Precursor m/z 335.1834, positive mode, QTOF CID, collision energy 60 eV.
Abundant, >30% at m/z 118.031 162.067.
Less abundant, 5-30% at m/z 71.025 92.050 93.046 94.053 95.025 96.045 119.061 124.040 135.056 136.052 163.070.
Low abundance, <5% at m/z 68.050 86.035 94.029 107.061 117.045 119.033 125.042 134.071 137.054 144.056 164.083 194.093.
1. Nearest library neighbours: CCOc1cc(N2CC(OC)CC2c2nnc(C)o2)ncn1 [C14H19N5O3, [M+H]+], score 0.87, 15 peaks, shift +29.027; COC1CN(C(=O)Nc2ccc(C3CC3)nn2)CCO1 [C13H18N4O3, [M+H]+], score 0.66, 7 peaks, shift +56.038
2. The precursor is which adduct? [M+H]+
3. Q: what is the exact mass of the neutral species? 334.1753
4. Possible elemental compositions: C17H25F3O3 (+1.6 ppm), C15H22N6O3 (+2.3 ppm), C15H30N2O2S2 (+3.8 ppm), C19H26O5 (-5.7 ppm); 35 CHNOPSFCl formulas within 10 ppm
5. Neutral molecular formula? C15H22N6O3
6. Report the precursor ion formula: C15H23N6O3+
7. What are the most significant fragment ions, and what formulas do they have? 162.067 C8H8N3O+; 136.052 C6H6N3O+; 135.056 C7H7N2O+
8. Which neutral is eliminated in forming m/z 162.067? C7H15N3O2
9. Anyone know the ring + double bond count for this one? 8
10. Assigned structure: O=c1[nH]nc(C2CC(OC)CN2c2cc(OCC)ncn2)n1CC
